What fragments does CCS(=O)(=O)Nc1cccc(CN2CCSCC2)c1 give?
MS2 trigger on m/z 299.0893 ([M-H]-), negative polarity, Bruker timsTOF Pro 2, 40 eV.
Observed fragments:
No.	m/z (Th)	RelativeIntensity
1	105.058	4
2	197.052	9
3	205.081	12
4	206.088	100
5	207.095	54
6	299.092	6
Collision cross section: 175.3
